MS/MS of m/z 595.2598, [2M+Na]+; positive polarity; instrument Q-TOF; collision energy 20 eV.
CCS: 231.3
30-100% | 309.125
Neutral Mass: 286.1351
Formula: C13H22N2O3S
Precursor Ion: C26H44N4NaO6S2+
